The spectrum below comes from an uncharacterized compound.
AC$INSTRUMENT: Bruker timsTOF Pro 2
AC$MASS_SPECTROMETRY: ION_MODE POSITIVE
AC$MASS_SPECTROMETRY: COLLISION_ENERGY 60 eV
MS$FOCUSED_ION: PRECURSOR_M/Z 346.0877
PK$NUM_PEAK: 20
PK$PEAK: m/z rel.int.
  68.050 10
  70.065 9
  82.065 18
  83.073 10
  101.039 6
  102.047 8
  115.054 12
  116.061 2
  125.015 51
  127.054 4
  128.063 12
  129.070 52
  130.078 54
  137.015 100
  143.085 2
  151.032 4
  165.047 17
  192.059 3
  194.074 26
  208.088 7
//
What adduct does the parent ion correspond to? [M+H]+. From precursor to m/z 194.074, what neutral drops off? C4H8O4S. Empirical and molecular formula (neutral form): C15H20ClNO4S. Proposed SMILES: O=C(O)CS(=O)(=O)CCN1CCC(c2ccc(Cl)cc2)CC1.
